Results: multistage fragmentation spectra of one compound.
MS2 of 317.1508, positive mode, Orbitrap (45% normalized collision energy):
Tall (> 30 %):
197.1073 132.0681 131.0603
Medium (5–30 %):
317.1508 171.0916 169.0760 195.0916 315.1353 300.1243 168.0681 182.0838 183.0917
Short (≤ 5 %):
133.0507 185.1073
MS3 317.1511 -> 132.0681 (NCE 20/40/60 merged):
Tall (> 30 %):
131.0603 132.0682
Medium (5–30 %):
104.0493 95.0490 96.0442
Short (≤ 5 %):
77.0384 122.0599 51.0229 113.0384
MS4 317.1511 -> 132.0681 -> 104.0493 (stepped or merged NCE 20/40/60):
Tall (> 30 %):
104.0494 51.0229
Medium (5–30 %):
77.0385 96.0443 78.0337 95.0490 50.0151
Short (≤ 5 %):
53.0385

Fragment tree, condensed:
C18H17N6+ -(C10H9N4)-> C8H8N2+ -(CH2N)-> C7H6N+
1. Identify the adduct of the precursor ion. [M+H]+
2. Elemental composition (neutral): C18H16N6
3. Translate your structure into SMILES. N#Cc1ccnc(N2CCC(c3ccc4cccnc4n3)CC2)n1
